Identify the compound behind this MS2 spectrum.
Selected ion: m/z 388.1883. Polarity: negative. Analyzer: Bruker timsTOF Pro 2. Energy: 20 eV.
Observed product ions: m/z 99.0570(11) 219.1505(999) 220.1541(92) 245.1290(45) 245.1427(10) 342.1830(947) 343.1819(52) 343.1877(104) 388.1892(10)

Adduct [M+HCOO]- -> M = 388.1883 - 44.9982 = 343.1901 Da
39 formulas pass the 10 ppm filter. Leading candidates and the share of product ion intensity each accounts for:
C12H25N9OS -0.5 ppm, 100%
C19H25N3O3 +1.5 ppm, 100%
C17H22FN7 -5.8 ppm, 100%
The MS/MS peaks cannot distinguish C19H25N3O3 from C17H22FN7. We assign C19H25N3O3 (+1.5 ppm error, RDBE 9).
Interpreting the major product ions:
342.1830 C19H24N3O3-, loss of formic acid from the adduct (CH2O2)
245.1290 C14H17N2O2-, loss of C6H9NO3
219.1505 C13H19N2O-, loss of C7H7NO4
Cleaved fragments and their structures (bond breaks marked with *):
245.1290 *C(=O)NCC(=O)NC(C)C(C)(C)c1ccccc1
219.1505 *NCC(=O)NC(C)C(C)(C)c1ccccc1
What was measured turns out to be CC(NC(=O)CNC(=O)NCc1ccco1)C(C)(C)c1ccccc1, i.e. C19H25N3O3.
